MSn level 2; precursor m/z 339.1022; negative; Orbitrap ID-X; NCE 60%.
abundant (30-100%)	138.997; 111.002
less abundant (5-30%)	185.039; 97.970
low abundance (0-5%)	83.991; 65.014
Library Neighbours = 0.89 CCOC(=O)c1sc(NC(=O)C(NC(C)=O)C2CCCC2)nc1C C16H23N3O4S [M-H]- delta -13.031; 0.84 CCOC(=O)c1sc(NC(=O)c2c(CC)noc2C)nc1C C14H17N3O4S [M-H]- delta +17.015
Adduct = [M-H]-
Neutral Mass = 340.1093
Candidate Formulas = C12H22Cl2F4N2 (-0.4 ppm), C11H16F4N6S (+0.4 ppm), C15H20N2O5S (+0.5 ppm), C13H22FO7P (+2.2 ppm); 44 CHNOPSFCl formulas within 5 ppm
Formula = C15H20N2O5S
Smiles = CCOC(=O)c1sc(NC(=O)C2CCCCC2C(=O)O)nc1C
Name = 2-({[5-(ethoxycarbonyl)-4-methyl-1,3-thiazol-2-yl]amino}carbonyl)cyclohexanecarboxylic acid
